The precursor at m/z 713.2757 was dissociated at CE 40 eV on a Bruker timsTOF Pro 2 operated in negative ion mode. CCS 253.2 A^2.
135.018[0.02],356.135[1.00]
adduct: [2M-H]-
neutral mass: 357.1413
formula: C15H18F3N5O2
groups: amide; pyrazole; trifluoromethyl
smiles: FC(F)(F)c1cc(C(=O)NCC2CCCOC2c2ccnn2C)[nH]n1
